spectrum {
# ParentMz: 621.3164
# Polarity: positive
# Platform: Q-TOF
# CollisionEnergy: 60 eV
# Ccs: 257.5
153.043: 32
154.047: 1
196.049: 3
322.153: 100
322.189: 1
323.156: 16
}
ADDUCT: [2M+Na]+
FORMULA: C17H21N3O2
SMILES: CC(C)(NC(=O)c1nccc2cccnc12)C1CCCCO1
